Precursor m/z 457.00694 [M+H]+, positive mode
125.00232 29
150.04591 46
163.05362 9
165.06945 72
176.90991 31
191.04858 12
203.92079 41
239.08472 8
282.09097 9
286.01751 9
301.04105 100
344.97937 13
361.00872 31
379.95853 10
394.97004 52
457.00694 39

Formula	C17H15BrClFN4O3
Precursor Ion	C17H16BrClFN4O3+
Fragments	394.97004 C15H10BrClFN4O+; 379.95853 C15H9BrClFN3O+; 361.00872 C15H11BrFN4O+; 203.92079 C6H4BrClN+
Class	Organoheterocyclic compounds > Benzimidazoles
Groups	amide; alcohol; aniline nitrogen; benzene ring; imidazole; aryl fluoride; aryl chloride
Smiles	Cn1cnc2c(F)c(Nc3ccc(Br)cc3Cl)c(C(=O)NOCCO)cc21
Name	Selumetinib
Instrument	Orbitrap ID-X, MSn scans merged into one pseudo-MS2
Collision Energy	merged NCE 20/30/40/60
